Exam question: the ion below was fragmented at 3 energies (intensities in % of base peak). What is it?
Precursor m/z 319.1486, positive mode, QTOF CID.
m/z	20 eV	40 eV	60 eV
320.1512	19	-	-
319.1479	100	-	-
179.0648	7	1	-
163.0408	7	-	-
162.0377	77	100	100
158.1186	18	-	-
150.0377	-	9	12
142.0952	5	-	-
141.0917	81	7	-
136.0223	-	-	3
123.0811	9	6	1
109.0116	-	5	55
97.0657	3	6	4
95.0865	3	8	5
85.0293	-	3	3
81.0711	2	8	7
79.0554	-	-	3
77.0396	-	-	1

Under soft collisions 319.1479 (C17H23N2O2S+) leads; under hard collisions 162.0377 (C9H8NS+) leads.
Q: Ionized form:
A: [M+H]+
Q: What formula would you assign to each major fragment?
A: 162.0377 C9H8NS+, 158.1186 C8H16NO2+, 150.0377 C8H8NS+, 141.0917 C8H13O2+
Q: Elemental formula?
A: C17H22N2O2S
Q: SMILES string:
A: O=C(CCC1CCCCO1)NCCc1nc2ccccc2s1
